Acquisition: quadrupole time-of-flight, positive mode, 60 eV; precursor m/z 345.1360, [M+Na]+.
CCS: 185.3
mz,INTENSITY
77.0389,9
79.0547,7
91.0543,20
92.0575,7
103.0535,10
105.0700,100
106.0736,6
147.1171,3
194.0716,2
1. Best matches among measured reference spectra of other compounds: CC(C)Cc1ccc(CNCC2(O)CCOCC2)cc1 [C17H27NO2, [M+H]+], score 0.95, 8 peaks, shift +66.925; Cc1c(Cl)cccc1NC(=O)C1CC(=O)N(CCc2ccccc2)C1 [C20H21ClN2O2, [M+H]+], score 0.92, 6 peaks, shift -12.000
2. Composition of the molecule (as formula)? C15H22N4O2S
3. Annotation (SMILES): CC(C)Cc1ccc(CS(=O)(=O)C(C)c2nnnn2C)cc1
